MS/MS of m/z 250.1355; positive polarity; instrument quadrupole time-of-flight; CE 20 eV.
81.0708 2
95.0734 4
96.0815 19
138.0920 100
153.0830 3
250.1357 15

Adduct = [M+H]+
Neutral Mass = 249.1277
Candidate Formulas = C13H16FN3O (+1.9 ppm), C16H15N3 (+6.5 ppm), C13H19N3S (-7.0 ppm), C8H19N5O2S (+9.1 ppm); 10 CHNOPSFCl formulas within 10 ppm
Formula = C13H16FN3O
Fragments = 138.0920 C8H12NO+, 96.0815 C6H10N+, 95.0734 C6H9N+
Groups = pyridine; aryl fluoride
Smiles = c1nc(NCC(C)c2c(C)noc2C)ccc1F
